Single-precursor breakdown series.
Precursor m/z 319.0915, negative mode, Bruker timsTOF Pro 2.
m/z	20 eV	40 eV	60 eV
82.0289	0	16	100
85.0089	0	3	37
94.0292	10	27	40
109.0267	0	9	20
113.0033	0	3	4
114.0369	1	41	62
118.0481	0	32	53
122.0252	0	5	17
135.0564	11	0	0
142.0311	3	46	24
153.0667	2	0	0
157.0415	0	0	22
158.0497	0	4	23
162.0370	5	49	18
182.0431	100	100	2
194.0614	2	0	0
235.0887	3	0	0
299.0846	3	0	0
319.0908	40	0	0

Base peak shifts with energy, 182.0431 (C6H7F3NO2-) first, then 82.0289 (C4H4NO-) at the top of the ramp.
Precursor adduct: [M-H]-. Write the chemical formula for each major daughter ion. 182.0431 C6H7F3NO2-, 162.0370 C6H6F2NO2-, 142.0311 C6H5FNO2-, 135.0564 C7H7N2O-, 122.0252 C6H4NO2-, 118.0481 C5H6F2N-, 109.0267 C4H4F3-, 94.0292 C5H4NO-. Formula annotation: C13H15F3N2O4. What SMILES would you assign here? Cc1noc(C)c1CC(=O)N1CC(C(=O)O)C(C(F)(F)F)C1.
